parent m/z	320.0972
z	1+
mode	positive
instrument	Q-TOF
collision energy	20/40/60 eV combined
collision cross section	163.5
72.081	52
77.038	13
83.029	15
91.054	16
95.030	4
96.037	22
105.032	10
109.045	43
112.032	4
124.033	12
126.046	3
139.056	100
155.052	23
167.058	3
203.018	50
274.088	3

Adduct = [M+H]+
Candidate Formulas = C13H18FNO5S (+3.0 ppm), C13H13N5O5 (-5.5 ppm), C13H19ClFN3OS (-6.9 ppm), C9H20F2N3O3PS (-10.0 ppm); 57 CHNOPSFCl formulas within 10 ppm
Formula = C13H18FNO5S
Fragments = 203.018 C8H8FO3S+; 139.056 C8H8FO+; 109.045 C7H6F+; 96.037 C6H5F+; 72.081 C4H10N+
Name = 2-(N-propyl-3-fluoro-4-methoxy-2-methylbenzenesulfonamido)acetic acid
Smiles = CCCN(CC(=O)O)S(=O)(=O)c1ccc(OC)c(F)c1C
